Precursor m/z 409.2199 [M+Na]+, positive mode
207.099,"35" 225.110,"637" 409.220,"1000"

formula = C20H34O7
fragments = 225.110 C10H18NaO4+; 207.099 C10H16NaO3+
smiles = CC(O)CC1CCC(C(C)C(=O)OC(C)CC2CCC(C(C)C(=O)O)O2)O1
instrument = Orbitrap ID-X, MSn scans merged into one pseudo-MS2
collision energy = merged NCE 20/40/45/60
